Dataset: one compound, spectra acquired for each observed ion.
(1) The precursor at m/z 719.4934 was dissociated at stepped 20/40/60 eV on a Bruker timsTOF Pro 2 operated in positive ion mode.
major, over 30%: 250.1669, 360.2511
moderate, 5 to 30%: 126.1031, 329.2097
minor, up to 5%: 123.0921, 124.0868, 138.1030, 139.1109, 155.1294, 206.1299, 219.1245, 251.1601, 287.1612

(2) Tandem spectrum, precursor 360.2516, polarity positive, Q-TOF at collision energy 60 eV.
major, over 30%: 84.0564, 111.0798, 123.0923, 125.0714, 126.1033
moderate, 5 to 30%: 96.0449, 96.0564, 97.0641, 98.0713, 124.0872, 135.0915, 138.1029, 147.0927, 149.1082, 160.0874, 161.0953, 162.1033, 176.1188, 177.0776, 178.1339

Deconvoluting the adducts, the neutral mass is 359.2431 from 719.4934 as [2M+H]+; 359.2443 from 360.2516 as [M+H]+.
Give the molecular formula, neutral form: C18H29N7O. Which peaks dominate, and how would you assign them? from the [2M+H]+ precursor, 360.2511 C18H30N7O+, 329.2097 C17H25N6O+, 250.1669 C12H20N5O+, 219.1245 C11H15N4O+, 126.1031 C6H12N3+. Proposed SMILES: C(CC)n1c(C)nnc1CNC1CC(=O)N(C)C1c1c(C)nn(C)c1C.
